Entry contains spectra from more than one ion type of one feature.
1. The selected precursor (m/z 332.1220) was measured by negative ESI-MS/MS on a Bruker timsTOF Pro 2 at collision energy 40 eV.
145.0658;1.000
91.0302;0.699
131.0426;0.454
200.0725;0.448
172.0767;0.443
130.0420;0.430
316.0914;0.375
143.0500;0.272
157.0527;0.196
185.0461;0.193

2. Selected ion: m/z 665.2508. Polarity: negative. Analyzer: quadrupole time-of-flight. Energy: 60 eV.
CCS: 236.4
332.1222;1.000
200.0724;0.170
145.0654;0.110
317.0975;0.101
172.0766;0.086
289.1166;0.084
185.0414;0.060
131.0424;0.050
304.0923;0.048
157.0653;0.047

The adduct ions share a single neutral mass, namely 333.1293 from 332.1220 as [M-H]-, 333.1290 from 665.2508 as [2M-H]-.
Based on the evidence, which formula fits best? C17H17F2N3O2
Main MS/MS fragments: from the [M-H]- precursor, 200.0725 C12H10NO2-; 172.0767 C11H10NO-; 145.0658 C10H9O-; 131.0426 C5H5F2N2-; 91.0302 C5H3N2-
Can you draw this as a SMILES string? Cn1cc(C(=O)N2Cc3ccc(O)cc3C3(CC3)C2)c(C(F)F)n1
